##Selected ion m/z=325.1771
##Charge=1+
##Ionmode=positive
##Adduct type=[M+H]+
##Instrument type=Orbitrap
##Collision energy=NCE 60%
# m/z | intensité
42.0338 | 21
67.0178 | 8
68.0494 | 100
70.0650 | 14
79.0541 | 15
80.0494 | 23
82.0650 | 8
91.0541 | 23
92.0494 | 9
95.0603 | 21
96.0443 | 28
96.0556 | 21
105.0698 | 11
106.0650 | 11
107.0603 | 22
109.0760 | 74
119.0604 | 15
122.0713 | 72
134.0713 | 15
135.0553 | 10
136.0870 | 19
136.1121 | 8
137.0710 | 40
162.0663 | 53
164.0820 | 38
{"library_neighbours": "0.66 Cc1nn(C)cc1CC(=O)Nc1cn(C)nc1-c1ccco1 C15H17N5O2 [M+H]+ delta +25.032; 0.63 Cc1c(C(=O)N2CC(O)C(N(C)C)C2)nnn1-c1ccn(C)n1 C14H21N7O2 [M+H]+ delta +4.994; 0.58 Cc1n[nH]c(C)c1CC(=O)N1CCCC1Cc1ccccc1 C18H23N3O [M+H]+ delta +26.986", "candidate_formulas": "C17H20N6O (-0.1 ppm), C14H29FN2OS2 (-2.2 ppm), C15H30FO2PS (+3.1 ppm), C16H24F4O2 (-4.4 ppm), C14H26F2N2O2S (+4.7 ppm); 19 CHNOPSFCl formulas within 5 ppm", "formula": "C17H20N6O", "rdbe": "11", "smiles": "Cc1c(C(=O)N2CC3C4C=CC(C4)C3C2)nnn1-c1cnn(C)c1"}
